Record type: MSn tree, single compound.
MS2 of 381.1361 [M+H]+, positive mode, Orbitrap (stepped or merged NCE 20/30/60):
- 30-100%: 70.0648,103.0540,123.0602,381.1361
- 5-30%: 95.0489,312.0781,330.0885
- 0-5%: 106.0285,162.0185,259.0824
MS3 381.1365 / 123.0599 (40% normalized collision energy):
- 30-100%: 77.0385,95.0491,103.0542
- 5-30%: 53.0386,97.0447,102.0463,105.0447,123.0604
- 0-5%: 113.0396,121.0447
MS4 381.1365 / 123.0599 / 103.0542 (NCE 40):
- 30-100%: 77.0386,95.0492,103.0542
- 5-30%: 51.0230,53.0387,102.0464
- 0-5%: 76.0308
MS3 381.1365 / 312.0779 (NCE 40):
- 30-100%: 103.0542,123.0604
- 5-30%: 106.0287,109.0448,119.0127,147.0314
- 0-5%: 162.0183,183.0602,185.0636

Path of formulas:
C20H18FN4O3+, minus C12H10N4O3 gives C8H8F+, minus FH gives C8H7+
C20H18FN4O3+, minus C4H7N gives C16H11FN3O3+
1. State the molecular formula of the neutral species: C20H17FN4O3
2. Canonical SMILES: O=C1c2cc3nnn(CCc4cccc(F)c4)c(=O)c3cc2OCN1C1CC1
3. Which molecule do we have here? Tulrampator
